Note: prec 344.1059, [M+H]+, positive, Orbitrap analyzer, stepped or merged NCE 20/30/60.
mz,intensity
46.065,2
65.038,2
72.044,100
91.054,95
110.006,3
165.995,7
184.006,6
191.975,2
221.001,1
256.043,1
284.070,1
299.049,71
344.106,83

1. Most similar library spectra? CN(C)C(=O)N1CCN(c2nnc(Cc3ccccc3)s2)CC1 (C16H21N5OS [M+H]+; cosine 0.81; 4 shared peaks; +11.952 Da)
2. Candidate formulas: C17H17N3O3S (-1.3 ppm), C12H20F2NO6P (-2.9 ppm), C10H14FN9O2S (+3.2 ppm), C11H19ClF5NO3 (+3.7 ppm); 39 CHNOPSFCl formulas within 5 ppm
3. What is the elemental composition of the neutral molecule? C17H17N3O3S
4. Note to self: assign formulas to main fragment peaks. 299.049 C15H11N2O3S+; 91.054 C7H7+; 72.044 C3H6NO+
5. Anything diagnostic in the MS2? 91.054 = benzyl/tropylium
6. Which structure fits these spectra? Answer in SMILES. Cc1c(C(=O)N(C)C)sc2[nH]c(=O)n(Cc3ccccc3)c(=O)c12
7. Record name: 3-benzyl-N,N,5-trimethyl-2,4-dioxo-1,2,3,4-tetrahydrothieno[2,3-d]pyrimidine-6-carboxamide
